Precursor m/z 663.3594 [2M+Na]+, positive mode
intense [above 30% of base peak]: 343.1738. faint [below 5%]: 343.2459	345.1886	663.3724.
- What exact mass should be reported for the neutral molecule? 320.1848
- Which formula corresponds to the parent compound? C16H24N4O3
- Annotate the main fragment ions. 343.1738 C16H24N4NaO3+
- Instrument: Bruker timsTOF Pro 2
- Which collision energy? 20 eV
- Collision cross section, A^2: 260.9
